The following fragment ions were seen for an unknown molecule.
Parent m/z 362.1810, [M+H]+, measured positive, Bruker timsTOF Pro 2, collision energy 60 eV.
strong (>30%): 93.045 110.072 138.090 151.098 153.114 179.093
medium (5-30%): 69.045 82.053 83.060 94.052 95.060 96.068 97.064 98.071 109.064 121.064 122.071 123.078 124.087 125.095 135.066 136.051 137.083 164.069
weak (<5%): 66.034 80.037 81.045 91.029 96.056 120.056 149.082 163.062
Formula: C15H22F3N5O2. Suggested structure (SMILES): Cc1cc(NC(=O)NC(CC2CCCO2)C(F)(F)F)c(N(C)C)nn1.
